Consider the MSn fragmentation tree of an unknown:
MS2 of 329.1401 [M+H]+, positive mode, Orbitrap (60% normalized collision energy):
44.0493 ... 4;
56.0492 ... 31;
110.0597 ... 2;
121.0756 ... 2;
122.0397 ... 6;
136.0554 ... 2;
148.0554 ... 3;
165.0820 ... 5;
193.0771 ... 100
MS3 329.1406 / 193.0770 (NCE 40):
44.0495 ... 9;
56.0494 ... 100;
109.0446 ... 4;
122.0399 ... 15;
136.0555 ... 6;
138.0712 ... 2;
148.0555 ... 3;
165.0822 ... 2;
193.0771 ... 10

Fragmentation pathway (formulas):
C17H18FN4O2+, minus C7H8N2O gives C10H10FN2O+
Candidate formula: C17H17FN4O2
Q: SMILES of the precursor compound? c1(F)ccc(N2CCN(CC(=O)NCc3ccccn3)C2=O)cc1
